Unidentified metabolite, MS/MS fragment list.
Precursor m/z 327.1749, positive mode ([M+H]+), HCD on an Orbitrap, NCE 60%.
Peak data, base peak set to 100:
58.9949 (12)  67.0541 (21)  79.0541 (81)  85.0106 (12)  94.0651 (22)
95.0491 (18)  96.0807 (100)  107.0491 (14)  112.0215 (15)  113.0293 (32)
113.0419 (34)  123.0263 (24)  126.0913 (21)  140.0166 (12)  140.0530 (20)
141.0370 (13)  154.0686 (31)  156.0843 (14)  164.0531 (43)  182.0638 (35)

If [M+H]+ is correct, the neutral compound is 327.1749 - 1.0073 = 326.1676 Da.
Within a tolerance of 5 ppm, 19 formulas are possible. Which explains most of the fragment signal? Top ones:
C11H21F3N6O2 -0.6 ppm, 46%
C12H25F2N4O2P -2.1 ppm, 46%
C14H20F2N6O +2.9 ppm, 48%
C16H26N2O3S +3.7 ppm, 100%
C14H23FN6S -3.9 ppm, 80%
For C16H26N2O3S, m/z 182.0638 corresponds to C9H12NOS+; C14H23FN6S offers no such fragment.
Preferred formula C16H26N2O3S -- +3.7 ppm, RDBE 5, strongest fragment support.
The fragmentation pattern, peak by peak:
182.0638 C9H12NOS+, loss of C7H15NO2
164.0531 C9H10NS+, loss of C7H17NO3
154.0686 C8H12NS+, loss of C8H15NO3
123.0263 C7H7S+, loss of C9H20N2O3
113.0293 C5H7NS+, loss of C11H20NO3
96.0807 C6H10N+, loss of C10H17NO3S
79.0541 C6H7+, loss of C10H20N2O3S
All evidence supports C16H26N2O3S with the connectivity COCC1(O)CCN(C(=O)c2sc(C)nc2CC(C)C)CC1.
